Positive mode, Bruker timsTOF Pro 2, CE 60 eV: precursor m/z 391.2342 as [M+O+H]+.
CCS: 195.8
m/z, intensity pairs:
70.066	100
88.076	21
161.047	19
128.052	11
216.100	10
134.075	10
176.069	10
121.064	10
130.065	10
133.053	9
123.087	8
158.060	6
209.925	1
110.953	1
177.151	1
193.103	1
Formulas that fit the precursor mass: C20H30N4O3 (+0.6 ppm), C20H38O2S2 (+1.8 ppm), C17H34ClF3N2O (+2.2 ppm), C18H35N2O4P (-3.8 ppm); 31 CHNOPSFCl formulas within 10 ppm. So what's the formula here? C20H30N4O3. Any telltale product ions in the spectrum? 70.066 = pyrrolinium (proline/pyrrolidine immonium). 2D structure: CNC(=O)C1CCCN1C(=O)NCC(c1cccc(OC)c1)N1CCCC1. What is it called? N1-[2-(3-methoxyphenyl)-2-(pyrrolidin-1-yl)ethyl]-N2-methylpyrrolidine-1,2-dicarboxamide.
